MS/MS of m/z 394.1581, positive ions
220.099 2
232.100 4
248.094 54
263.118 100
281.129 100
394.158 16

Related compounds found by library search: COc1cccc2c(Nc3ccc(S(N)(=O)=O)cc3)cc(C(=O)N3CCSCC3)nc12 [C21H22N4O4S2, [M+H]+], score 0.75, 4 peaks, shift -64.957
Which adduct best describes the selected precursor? [M+H]+
Monoisotopic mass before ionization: 393.1511
Possible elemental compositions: C22H23N3O2S (-0.7 ppm), C13H25FN7O2PS (-1.0 ppm), C12H28ClN3O9 (-1.5 ppm); 57 CHNOPSFCl formulas within 5 ppm
Which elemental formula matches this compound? C22H23N3O2S
Rings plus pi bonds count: 13
Functional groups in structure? amide, methoxy, aniline nitrogen, thioether, benzene ring, pyridine
Output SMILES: COc1cccc(Nc2cc(C(=O)N3CCSCC3)nc3ccc(C)cc23)c1
Compound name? N-(3-METHOXYPHENYL)-6-METHYL-2-(THIOMORPHOLINE-4-CARBONYL)QUINOLIN-4-AMINE
Which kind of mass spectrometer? Orbitrap ID-X
Energy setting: 45% (normalized)
